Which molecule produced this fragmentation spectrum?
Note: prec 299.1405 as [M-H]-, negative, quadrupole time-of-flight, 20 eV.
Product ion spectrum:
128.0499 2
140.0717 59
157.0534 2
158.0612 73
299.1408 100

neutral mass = 300.1474
precursor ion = C17H19N2O3-
fragments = 158.0612 C10H8NO-; 140.0717 C7H10NO2-
formula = C17H20N2O3
rdbe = 9
groups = amide, alcohol, benzene ring, pyridine
name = N-[(1-hydroxycyclopentyl)methyl]-1-methyl-4-oxo-1,4-dihydroquinoline-2-carboxamide
smiles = Cn1c(C(=O)NCC2(O)CCCC2)cc(=O)c2ccccc21
